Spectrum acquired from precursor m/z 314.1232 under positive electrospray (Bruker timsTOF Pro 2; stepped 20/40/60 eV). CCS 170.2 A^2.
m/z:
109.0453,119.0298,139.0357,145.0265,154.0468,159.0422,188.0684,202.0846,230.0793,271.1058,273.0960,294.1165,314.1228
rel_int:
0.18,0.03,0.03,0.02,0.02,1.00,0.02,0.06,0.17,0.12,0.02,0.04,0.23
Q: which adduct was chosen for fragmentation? [M+H]+
Which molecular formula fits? C13H14F3N5O
Which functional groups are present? amide, benzene ring, trifluoromethyl
Give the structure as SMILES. Cc1nnnn1CC(=O)N(C)Cc1cccc(C(F)(F)F)c1
